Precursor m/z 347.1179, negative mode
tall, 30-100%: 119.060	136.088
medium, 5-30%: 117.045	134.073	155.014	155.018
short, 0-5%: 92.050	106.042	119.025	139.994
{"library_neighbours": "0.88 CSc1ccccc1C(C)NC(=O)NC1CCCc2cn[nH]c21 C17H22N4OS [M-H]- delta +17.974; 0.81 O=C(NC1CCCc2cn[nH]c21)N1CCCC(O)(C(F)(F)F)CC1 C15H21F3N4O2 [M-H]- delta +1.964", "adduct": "[M-H]-", "formula": "C16H20N4O3S", "fragments": "155.018 C7H7O2S-; 136.088 C7H10N3-; 134.073 C7H8N3-; 119.060 C7H7N2-; 119.025 C6H3N2O-; 117.045 C7H5N2-", "smiles": "CS(=O)(=O)c1ccc(CNC(=O)NC2CCCc3cn[nH]c32)cc1", "instrument": "Bruker timsTOF Pro 2", "collision_energy": "60 eV", "ccs": "181.2"}
